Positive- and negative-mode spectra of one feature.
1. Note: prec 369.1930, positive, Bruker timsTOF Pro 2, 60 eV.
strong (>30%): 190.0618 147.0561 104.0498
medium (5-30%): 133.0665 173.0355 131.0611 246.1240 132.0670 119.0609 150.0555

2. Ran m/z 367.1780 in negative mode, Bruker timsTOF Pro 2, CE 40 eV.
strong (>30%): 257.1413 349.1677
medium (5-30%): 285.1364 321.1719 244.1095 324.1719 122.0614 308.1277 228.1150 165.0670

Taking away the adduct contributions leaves 368.1857 from 369.1930 as [M+H]+; 368.1853 from 367.1780 as [M-H]-.
formula	C20H24N4O3
fragments	from the [M+H]+ precursor, 190.0618 C9H8N3O2+; 173.0355 C9H5N2O2+; 147.0561 C8H7N2O+; 131.0611 C8H7N2+; 104.0498 C7H6N+
smiles	C1CCCCN1c1cc(NC(=O)c2coc(CC3CC3)n2)ccc1C(N)=O
